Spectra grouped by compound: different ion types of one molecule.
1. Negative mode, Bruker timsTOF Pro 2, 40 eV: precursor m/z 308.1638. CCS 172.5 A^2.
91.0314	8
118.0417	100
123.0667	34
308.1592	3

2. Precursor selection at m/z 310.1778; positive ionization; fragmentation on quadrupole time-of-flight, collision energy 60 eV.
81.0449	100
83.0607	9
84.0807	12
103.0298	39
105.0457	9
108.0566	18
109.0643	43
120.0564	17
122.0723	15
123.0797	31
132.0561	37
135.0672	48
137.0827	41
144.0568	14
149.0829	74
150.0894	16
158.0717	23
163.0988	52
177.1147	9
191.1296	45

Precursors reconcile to 309.1711 from 308.1638 as [M-H]-, 309.1705 from 310.1778 as [M+H]+.
FORMULA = C16H19N7
FRAGMENTS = from the [M+H]+ precursor, 191.1296 C10H15N4+, 163.0988 C8H11N4+, 149.0829 C7H9N4+, 135.0672 C6H7N4+, 81.0449 C4H5N2+
SMILES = C1CCC(CNc2cccc(C#N)n2)N1c1cc(NC)ncn1
